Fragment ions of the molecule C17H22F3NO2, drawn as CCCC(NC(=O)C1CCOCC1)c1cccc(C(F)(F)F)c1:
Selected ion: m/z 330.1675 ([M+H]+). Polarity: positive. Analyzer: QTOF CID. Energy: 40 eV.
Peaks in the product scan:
67.055 (2), 85.065 (8), 159.042 (100)
